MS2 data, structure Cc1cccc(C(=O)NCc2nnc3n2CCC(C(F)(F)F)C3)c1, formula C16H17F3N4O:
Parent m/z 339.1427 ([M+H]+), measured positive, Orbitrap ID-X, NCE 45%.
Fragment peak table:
strong (>30%): 119.0488 [C8H7O+]
medium (5-30%): 91.0539 [C7H7+] 109.0644 192.0739 [C7H9F3N3+] 204.0741 [C8H9F3N3+]
weak (<5%): 339.1423 [C16H18F3N4O+]
